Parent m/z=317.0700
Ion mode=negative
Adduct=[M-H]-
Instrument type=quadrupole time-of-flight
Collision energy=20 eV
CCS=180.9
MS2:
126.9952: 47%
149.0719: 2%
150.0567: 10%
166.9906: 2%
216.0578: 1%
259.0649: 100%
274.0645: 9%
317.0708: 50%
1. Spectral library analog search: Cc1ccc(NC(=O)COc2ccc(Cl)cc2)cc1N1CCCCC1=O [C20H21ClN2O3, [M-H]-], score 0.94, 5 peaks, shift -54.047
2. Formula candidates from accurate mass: C8H17Cl2FN6O2 (-0.4 ppm), C16H15ClN2O3 (+0.5 ppm), C8H20FN4O2PS2 (+7.4 ppm), C12H21Cl2FO4 (-8.9 ppm); 75 CHNOPSFCl formulas within 10 ppm
3. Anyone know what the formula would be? C16H15ClN2O3
4. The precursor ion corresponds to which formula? C16H14ClN2O3-
5. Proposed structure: c1(NC(=O)COc2ccc(Cl)cc2)ccc(CC(N)=O)cc1
6. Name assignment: N-[4-(carbamoylmethyl)phenyl]-2-(4-chlorophenoxy)acetamide
